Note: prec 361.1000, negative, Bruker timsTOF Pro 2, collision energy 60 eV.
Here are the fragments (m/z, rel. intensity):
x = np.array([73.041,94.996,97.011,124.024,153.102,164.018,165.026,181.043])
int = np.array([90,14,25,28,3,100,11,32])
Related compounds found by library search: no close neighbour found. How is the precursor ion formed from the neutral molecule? [M+HCOO]-. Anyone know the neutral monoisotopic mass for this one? 316.1012. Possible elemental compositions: C7H12F4N8O2 (-0.4 ppm), C14H21ClN2O2S (+1.8 ppm), C10H19F2N2O5P (+5.8 ppm); 62 CHNOPSFCl formulas within 10 ppm. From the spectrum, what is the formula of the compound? C14H21ClN2O2S. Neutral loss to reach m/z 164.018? C7H16ClNO3. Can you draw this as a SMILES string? CC(C)(C)CC(=O)NCC(=O)NCCc1ccc(Cl)s1.
